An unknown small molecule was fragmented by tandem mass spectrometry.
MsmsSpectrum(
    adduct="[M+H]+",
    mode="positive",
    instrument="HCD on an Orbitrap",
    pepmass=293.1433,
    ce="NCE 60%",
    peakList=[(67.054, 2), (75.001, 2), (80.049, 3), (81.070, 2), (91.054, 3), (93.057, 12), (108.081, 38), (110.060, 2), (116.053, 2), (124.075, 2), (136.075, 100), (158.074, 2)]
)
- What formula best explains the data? C14H20N4OS
- Structure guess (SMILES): n1sc(NCc2c(C)cc(C)[nH]c2=O)nc1C(C)(C)C
